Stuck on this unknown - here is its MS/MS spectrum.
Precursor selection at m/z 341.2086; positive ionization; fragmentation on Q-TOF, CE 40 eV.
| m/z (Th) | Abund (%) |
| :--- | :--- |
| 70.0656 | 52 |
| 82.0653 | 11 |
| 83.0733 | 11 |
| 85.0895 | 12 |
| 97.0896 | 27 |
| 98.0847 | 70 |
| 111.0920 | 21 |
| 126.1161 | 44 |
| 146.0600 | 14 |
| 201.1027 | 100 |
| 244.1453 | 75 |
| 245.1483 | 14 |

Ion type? [M+H]+
Which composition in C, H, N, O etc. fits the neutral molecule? C18H24N6O
Putative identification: 4-(2-{4-[(4,5-dimethyl-4H-1,2,4-triazol-3-yl)methyl]piperazin-1-yl}ethoxy)benzonitrile
Q: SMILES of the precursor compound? Cc1nnc(CN2CCN(CCOc3ccc(C#N)cc3)CC2)n1C
